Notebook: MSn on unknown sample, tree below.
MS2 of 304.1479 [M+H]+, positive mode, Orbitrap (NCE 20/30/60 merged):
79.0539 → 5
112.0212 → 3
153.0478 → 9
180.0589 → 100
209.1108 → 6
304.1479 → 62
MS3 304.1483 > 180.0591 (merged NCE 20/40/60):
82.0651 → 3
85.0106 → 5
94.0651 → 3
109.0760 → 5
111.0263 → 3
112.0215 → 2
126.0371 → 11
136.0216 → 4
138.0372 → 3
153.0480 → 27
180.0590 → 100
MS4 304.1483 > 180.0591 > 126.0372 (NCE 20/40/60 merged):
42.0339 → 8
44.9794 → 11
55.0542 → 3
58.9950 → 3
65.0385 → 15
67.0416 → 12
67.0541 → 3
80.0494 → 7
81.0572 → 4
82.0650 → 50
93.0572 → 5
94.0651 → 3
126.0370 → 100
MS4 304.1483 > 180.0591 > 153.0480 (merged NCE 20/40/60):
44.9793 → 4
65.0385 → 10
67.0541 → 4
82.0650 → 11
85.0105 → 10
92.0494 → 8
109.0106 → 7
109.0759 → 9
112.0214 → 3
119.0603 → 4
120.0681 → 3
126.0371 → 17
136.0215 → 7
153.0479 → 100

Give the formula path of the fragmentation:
C16H22N3OS+ -(C8H12O)-> C8H10N3S+ -(C2H2N2)-> C6H8NS+
C16H22N3OS+ -(C8H12O)-> C8H10N3S+ -(CHN)-> C7H9N2S+
Question: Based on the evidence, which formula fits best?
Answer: C16H21N3OS
Question: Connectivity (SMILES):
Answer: Cc1cc(C)c2sc(NC(=O)CCC3CCCC3)nc2n1
